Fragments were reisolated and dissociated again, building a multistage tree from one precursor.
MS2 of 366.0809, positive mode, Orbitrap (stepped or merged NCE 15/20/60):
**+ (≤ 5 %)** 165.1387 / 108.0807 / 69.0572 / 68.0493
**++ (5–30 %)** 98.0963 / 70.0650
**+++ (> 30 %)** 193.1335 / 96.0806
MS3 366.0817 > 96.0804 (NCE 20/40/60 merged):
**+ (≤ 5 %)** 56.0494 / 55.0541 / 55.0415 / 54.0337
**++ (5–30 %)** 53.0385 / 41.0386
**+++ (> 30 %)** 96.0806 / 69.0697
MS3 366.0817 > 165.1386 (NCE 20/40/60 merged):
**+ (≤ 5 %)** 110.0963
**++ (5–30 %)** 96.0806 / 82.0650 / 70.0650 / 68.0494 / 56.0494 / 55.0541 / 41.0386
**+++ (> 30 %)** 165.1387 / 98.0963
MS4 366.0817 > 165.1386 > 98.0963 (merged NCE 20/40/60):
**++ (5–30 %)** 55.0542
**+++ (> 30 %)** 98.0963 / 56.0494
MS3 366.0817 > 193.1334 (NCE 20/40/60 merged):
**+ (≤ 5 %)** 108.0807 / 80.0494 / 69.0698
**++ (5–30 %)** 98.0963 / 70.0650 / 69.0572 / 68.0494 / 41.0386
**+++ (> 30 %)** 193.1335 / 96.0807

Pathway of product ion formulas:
C16H21BrN3O2+ -(C10H11BrN2O2)-> C6H10N+
C16H21BrN3O2+ -(C6H4BrNO2)-> C10H17N2+ -(C4H5N)-> C6H12N+
C16H21BrN3O2+ -(C5H4BrNO)-> C11H17N2O+
- How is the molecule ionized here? [M+H]+
- From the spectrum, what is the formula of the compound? C16H20BrN3O2
- Structural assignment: O=C1C(N2CCC(Oc3ccncc3Br)C2)CCN1C1CC1
